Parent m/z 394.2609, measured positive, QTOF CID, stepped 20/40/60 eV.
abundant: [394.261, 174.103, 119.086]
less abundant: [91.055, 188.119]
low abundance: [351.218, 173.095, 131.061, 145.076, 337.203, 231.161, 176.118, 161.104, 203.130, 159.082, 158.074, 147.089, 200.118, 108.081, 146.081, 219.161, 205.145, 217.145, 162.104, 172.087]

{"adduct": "[M+H]+", "formula": "C23H31N5O", "groups": "amide, tertiary amine, aniline nitrogen, benzene ring, pyrrolidine, pyrimidine", "smiles": "CC(C)(C(=O)N1CC2(CN(C)CC2c2ccnc(N(C)C)n2)C1)c1ccccc1", "name": "1-{8-[2-(dimethylamino)pyrimidin-4-yl]-6-methyl-2,6-diazaspiro[3.4]octan-2-yl}-2-methyl-2-phenylpropan-1-one"}
